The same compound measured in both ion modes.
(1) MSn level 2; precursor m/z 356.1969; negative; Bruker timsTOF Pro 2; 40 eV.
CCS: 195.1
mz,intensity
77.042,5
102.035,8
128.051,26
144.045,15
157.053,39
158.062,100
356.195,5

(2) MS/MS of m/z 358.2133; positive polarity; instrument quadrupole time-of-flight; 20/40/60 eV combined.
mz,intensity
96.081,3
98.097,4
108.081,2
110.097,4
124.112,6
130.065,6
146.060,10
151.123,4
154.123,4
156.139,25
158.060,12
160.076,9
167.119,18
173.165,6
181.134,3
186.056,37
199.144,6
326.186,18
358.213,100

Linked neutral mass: 357.2042 from 356.1969 as [M-H]-, 357.2060 from 358.2133 as [M+H]+
FORMULA	C20H27N3O3
FRAGMENTS	from the [M+H]+ precursor, 326.186 C19H24N3O2+, 186.056 C11H8NO2+, 167.119 C9H15N2O+, 158.060 C10H8NO+, 156.139 C9H18NO+
SMILES	C(C(=O)NCC1CCN(CCOC)CC1)n1ccc(=O)c2ccccc21
NAME	N-{[1-(2-methoxyethyl)piperidin-4-yl]methyl}-2-(4-oxo-1,4-dihydroquinolin-1-yl)acetamide
